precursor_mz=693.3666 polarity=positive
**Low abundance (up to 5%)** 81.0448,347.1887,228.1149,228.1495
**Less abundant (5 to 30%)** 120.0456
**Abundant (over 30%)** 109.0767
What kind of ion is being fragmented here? [2M+H]+
Q: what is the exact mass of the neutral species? 346.1794
Deduce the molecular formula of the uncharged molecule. C21H22N4O
Give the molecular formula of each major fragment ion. 120.0456 C7H6NO+; 109.0767 C6H9N2+; 81.0448 C4H5N2+
What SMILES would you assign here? CCn1ccnc1CNc1ccc(C(=O)N2CCc3ccccc32)cc1
Instrument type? Bruker timsTOF Pro 2
Collision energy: 60 eV
Collision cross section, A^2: 272.0
